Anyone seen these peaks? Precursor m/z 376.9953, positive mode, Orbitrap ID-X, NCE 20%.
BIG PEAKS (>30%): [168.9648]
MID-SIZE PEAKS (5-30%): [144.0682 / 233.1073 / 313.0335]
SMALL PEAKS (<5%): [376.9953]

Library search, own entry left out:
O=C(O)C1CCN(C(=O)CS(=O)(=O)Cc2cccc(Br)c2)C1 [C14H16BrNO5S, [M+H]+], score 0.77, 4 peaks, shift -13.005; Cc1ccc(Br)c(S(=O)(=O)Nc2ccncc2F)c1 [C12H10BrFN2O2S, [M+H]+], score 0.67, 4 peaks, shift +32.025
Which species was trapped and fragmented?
[M+H]+
How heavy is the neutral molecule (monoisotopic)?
375.9881
What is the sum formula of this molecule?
C16H13BrN2O2S
MS2 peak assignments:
168.9648 C7H6Br+; 144.0682 C9H8N2+
SMILES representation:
O=S(=O)(Cc1ccc(Br)cc1)Nc1cccc2cccnc12
